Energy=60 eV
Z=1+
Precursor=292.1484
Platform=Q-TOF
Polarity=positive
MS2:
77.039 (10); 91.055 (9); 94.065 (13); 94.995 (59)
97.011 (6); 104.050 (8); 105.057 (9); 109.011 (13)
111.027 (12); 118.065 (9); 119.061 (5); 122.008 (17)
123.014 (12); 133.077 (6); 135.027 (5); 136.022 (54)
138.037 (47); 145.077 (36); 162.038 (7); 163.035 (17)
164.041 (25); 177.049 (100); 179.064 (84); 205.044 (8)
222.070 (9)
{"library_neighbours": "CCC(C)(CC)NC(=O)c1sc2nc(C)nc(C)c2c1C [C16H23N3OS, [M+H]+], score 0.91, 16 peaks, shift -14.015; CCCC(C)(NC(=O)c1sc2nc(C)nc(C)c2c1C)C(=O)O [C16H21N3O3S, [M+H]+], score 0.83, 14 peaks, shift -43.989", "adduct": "[M+H]+", "neutral_mass": "291.1405", "candidate_formulas": "C9H20F3N3O4 (+1.8 ppm), C15H21N3OS (+2.0 ppm), C13H23FNO3P (+4.0 ppm), C7H20ClF2N7O (+8.7 ppm); 22 CHNOPSFCl formulas within 10 ppm", "formula": "C15H21N3OS", "precursor_ion": "C15H22N3OS+", "smiles": "CCC(CC)NC(=O)c1sc2nc(C)nc(C)c2c1C"}
